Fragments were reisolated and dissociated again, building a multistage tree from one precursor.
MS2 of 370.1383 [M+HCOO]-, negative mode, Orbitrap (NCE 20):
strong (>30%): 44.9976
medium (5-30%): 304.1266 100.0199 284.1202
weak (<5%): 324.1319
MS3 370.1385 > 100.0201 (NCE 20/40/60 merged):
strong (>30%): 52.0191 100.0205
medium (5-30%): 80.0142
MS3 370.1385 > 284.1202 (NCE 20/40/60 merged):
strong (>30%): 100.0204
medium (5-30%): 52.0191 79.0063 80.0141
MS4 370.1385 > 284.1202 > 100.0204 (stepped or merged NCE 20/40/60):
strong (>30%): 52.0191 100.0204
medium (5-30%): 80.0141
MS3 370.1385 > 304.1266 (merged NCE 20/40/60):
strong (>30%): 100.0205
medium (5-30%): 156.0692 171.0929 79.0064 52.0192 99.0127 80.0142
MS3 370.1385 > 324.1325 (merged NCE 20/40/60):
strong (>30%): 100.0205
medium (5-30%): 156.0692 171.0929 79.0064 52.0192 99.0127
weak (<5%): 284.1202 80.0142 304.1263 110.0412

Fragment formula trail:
C17H19F3N3O3- -(C13H16F2N2O2)-> C4H3FNO-
C17H19F3N3O3- -(CH4F2O2)-> C16H15FN3O- -(C12H12N2)-> C4H3FNO-
C17H19F3N3O3- -(CH3FO2)-> C16H16F2N3O-
C17H19F3N3O3- -(CH2O2)-> C16H17F3N3O-
formula: C16H18F3N3O
smiles: Cn1nccc1-c1ccc(CCNC(=O)CCC(F)(F)F)cc1
